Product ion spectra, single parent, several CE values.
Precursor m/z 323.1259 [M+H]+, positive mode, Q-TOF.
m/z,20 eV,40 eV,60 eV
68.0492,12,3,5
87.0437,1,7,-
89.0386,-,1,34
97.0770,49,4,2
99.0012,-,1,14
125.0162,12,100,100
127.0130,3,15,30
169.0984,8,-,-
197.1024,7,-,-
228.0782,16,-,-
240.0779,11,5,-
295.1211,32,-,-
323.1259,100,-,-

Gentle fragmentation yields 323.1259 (C15H20ClN4O2+) as the main ion, while stronger fragmentation makes 125.0162 (C7H6Cl+) the main ion.
1. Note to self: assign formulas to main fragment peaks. 240.0779 C12H15ClNO2+; 228.0782 C11H15ClNO2+; 125.0162 C7H6Cl+; 89.0386 C7H5+; 68.0492 C4H6N+
2. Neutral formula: C15H19ClN4O2
3. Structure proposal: Cn1cc(CN(CCCC(=O)O)Cc2cccc(Cl)c2)nn1
